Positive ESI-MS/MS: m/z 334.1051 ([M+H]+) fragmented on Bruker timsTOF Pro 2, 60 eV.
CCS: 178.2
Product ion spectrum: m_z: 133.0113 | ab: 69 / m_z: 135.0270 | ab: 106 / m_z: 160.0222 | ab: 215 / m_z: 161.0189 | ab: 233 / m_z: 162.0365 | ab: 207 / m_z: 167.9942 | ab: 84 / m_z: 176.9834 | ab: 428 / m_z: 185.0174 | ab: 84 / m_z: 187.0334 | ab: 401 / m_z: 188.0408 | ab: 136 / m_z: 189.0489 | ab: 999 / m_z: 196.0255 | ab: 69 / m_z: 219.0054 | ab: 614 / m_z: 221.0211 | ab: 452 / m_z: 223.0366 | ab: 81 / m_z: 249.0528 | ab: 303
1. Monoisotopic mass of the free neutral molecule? 333.0970
2. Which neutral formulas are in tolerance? C9H16F4N5O2P (+0.1 ppm), C16H19N3OS2 (+2.6 ppm), C9H24N3O4PS2 (+9.7 ppm); 72 CHNOPSFCl formulas within 10 ppm
3. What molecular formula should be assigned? C16H19N3OS2
4. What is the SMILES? CC(Sc1ncnc2sc3c(c12)CCCC3)C(=O)NC1CC1
